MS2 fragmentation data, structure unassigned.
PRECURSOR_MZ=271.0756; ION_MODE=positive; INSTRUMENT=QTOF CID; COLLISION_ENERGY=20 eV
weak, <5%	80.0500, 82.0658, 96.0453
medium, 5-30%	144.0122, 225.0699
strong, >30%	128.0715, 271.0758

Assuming [M+H]+, subtracting the adduct gives 271.0756 - 1.0073 = 270.0683 Da for the neutral.
Neutral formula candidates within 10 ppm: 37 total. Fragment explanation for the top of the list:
C10H12FN4O2P +0.5 ppm, 100%
C11H14N2O4S +3.3 ppm, 100%
C7H13F2N4O3P -3.7 ppm, 100%
C6H15ClN6O2S +6.5 ppm, 100%
C8H12F2N2O6 +7.3 ppm, 90%
Coverage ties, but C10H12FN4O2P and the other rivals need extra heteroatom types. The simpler C11H14N2O4S is right (+3.3 ppm; RDBE 6).
Breaking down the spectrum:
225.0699 C10H13N2O2S+, loss of formic acid (or H2O + CO) (CH2O2)
144.0122 C5H6NO2S+, loss of C6H9NO2
128.0715 C6H10NO2+, loss of C5H5NO2S
82.0658 C5H8N+, loss of C6H7NO4S
Structural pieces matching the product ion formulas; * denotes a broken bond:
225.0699 *C1CCC(C)N1S(=O)(=O)c1cccnc1
144.0122 *S(=O)(=O)c1cccnc1
128.0715 *N1C(C)CCC1C(=O)O
82.0658 *C1CCC(C)N1*
Best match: rac-(2R,5R)-5-methyl-1-(pyridine-3-sulfonyl)pyrrolidine-2-carboxylic acid (C11H14N2O4S), SMILES CC1CCC(C(=O)O)N1S(=O)(=O)c1cccnc1
